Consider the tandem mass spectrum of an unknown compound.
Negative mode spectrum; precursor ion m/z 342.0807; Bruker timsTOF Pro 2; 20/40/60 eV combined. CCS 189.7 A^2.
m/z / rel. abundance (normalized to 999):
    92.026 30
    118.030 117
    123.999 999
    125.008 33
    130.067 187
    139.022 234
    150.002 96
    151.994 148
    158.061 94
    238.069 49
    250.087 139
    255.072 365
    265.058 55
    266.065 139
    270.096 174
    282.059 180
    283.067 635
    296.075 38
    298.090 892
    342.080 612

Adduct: [M-H]-
Formula: C18H17NO4S
Smiles: O=C(c1ccc(S(C)=O)cc1)N1Cc2ccccc2CC1C(=O)O
Name: 2-(4-methanesulfinylbenzoyl)-1,2,3,4-tetrahydroisoquinoline-3-carboxylic acid
